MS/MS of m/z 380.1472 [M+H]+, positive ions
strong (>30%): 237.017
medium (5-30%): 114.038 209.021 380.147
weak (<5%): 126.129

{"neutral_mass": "379.1388", "formula": "C18H25N3O2S2", "smiles": "CC(CO)N(CC1CCC1)C(=O)c1cc2sc(N3CCCC3)nc2s1", "instrument": "Bruker timsTOF Pro 2", "collision_energy": "20/40/60 eV combined", "ccs": "194.8"}
